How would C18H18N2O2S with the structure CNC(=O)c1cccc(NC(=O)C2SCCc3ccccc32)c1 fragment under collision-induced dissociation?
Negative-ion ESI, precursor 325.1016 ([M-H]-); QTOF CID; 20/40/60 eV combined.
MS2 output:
Abundant, 30-100%:
149.045 [C9H9S-]	175.051 [C9H7N2O2-]
Less abundant, 5-30%:
115.054 [C9H7-]	118.029 [C7H4NO-]	325.103 [C18H17N2O2S-]
CCS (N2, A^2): 183.2
